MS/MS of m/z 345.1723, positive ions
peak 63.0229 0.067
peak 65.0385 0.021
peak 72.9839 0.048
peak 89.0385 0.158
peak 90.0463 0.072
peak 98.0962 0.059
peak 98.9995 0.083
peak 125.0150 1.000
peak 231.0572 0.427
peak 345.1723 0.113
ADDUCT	[M+H]+
NEUTRAL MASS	344.1655
FORMULA	C20H25ClN2O
SMILES	C1CNCCC1CNCc1ccc(OCc2ccccc2Cl)cc1
INSTRUMENT	Orbitrap ID-X, MSn scans merged into one pseudo-MS2
COLLISION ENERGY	merged NCE 15/20/40/60
